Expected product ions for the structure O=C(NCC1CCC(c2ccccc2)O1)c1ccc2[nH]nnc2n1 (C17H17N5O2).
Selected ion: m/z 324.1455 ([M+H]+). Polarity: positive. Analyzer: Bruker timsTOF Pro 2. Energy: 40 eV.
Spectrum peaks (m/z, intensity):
strong (>30%): 115.055 [C9H7+] 117.070 [C9H9+] 119.025 128.063 [C10H8+] 143.086 [C11H11+]
medium (5-30%): 91.055 [C7H7+] 119.036 [C5H3N4+] 127.055 [C10H7+] 141.070 [C11H9+] 147.031 [C6H3N4O+] 148.051
weak (<5%): 81.046 91.030 93.045 120.056 136.052
